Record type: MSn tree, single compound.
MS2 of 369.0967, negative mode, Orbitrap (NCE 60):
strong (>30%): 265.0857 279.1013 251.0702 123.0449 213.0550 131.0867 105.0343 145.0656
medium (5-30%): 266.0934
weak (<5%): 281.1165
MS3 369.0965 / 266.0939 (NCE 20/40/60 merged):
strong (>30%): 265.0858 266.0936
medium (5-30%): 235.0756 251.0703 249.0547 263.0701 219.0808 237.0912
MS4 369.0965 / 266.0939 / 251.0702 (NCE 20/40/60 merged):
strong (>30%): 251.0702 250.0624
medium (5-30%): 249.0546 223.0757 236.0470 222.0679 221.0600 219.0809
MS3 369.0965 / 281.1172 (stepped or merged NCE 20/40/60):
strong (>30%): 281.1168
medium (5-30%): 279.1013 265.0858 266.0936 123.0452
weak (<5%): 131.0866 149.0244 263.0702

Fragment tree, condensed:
C20H17O7-, minus C3H3O4 gives C17H14O3-, minus CH3 gives C16H11O3-
C20H17O7-, minus C2O4 gives C18H17O3-
{"adduct": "[M-H]-", "formula": "C20H18O7", "smiles": "CC=C(C)c1c2c(c(C)c(O)c1C(=O)O)OC(=O)c1c(C)cc(O)cc1O2", "name": "aspergillusidone A"}
